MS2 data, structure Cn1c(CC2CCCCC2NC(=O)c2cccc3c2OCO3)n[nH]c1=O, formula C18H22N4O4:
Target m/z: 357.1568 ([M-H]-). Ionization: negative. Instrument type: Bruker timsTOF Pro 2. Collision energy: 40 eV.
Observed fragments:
intense (over 30%) | 91.0187 [C6H3O-],235.1189
moderate (5 to 30%) | 121.0291 [C7H5O2-],232.0965,272.1143,357.1587 [C18H21N4O4-]
faint (up to 5%) | 134.0213,152.0333,192.1149 [C10H14N3O-],207.1210,301.1581
CCS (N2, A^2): 193.2
